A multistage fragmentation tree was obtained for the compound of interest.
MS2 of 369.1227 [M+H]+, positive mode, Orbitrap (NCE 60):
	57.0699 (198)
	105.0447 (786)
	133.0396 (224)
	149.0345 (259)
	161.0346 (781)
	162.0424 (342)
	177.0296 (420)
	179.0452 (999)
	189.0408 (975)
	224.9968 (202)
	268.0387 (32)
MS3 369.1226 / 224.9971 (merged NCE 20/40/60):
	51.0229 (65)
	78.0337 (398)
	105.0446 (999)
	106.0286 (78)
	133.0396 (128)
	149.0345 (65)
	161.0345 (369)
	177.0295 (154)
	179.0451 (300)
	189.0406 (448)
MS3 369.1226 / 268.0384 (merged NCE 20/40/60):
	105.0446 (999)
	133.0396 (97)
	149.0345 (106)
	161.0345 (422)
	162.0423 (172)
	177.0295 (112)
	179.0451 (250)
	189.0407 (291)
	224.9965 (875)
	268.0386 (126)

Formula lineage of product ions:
C15H21N4O5S+, minus C7H16N2O gives C8H5N2O4S+
C15H21N4O5S+, minus C5H11NO gives C10H10N3O4S+
1. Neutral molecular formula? C15H20N4O5S
2. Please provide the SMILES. CC(NS(=O)(=O)c1ccc2[nH]c(=O)c(=O)[nH]c2c1)C(=O)NC(C)(C)C
